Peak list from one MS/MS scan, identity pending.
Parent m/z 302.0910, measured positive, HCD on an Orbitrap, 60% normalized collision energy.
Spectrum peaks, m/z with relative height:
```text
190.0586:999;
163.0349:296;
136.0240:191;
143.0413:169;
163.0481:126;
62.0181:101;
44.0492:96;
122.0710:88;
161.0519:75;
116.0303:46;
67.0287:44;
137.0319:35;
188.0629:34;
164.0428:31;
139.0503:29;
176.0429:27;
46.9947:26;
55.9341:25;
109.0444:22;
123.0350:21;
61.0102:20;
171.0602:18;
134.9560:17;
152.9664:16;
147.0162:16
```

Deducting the [M+H]+ adduct from the precursor gives 302.0910 - 1.0073 = 301.0837 Da.
Formula: C13H11F4N3O, -0.3 ppm, RDBE 8 (one of 24 candidates at 5 ppm).
Given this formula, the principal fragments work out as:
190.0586 C7H7F3N3+, loss of C6H5FO
188.0629 C7H8F2N3O+, loss of C6H4F2
164.0428 C5H5F3N3+, loss of C8H7FO
143.0413 C6H5F2N2+, loss of C7H7F2NO
122.0710 C6H8N3+, loss of C7H4F4O
44.0492 C2H6N+, loss of C11H6F4N2O
Candidate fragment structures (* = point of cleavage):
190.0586 *CCNc1cc(C(F)(F)F)ncn1
164.0428 *Nc1cc(C(F)(F)F)ncn1
122.0710 *CCNc1cc(*)ncn1
Verdict: N-[2-(4-fluorophenoxy)ethyl]-6-(trifluoromethyl)pyrimidin-4-amine, formula C13H11F4N3O, SMILES Fc1ccc(OCCNc2cc(C(F)(F)F)ncn2)cc1.
